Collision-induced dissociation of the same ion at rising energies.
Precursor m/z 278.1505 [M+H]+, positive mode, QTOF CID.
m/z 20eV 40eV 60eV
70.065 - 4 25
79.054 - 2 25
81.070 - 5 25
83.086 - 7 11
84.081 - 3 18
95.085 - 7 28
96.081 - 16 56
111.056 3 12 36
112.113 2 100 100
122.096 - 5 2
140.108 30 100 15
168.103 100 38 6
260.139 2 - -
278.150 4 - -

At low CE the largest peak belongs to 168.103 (C9H14NO2+); by high CE, 112.113 (C7H14N+) is largest.
Question: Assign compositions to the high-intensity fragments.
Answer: 168.103 C9H14NO2+, 140.108 C8H14NO+, 112.113 C7H14N+, 111.056 C5H7N2O+, 96.081 C6H10N+, 95.085 C7H11+, 84.081 C5H10N+, 83.086 C6H11+
Question: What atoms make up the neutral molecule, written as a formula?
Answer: C14H19N3O3
Question: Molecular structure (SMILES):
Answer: O=C(CN1CCCCCCC1=O)Nc1ncccc1O
